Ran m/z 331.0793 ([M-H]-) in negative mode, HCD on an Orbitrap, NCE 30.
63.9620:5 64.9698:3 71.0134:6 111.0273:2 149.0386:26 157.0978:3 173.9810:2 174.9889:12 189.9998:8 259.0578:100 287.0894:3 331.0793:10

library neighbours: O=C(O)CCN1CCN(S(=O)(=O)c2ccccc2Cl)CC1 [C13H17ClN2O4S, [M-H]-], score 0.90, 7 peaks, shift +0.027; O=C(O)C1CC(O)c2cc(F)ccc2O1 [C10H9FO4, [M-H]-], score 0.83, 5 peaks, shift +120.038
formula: C13H20N2O4S2
fragments: 287.0894 C12H19N2O2S2-, 259.0578 C10H15N2O2S2-, 189.9998 C6H8NO2S2-, 174.9889 C6H7O2S2-, 157.0978 C7H13N2O2-, 149.0386 C4H9N2O2S-, 71.0134 C3H3O2-, 63.9620 O2S-
smiles: Cc1cc(C)c(S(=O)(=O)N2CCN(CCC(=O)O)CC2)s1
